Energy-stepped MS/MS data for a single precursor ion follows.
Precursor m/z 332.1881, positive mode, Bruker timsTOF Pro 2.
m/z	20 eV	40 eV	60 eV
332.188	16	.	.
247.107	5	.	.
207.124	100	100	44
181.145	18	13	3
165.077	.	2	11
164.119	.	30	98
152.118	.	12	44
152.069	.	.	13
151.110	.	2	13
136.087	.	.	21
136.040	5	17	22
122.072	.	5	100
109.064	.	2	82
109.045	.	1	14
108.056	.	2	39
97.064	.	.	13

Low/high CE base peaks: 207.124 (C10H15N4O+) / 122.072 (C6H8N3+).
{"adduct": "[M+H]+", "formula": "C17H22FN5O", "smiles": "O=C(NCCc1nnc2n1CCCCC2)NCc1ccc(F)cc1", "name": "1-[(4-fluorophenyl)methyl]-3-(2-{5H,6H,7H,8H,9H-[1,2,4]triazolo[4,3-a]azepin-3-yl}ethyl)urea"}
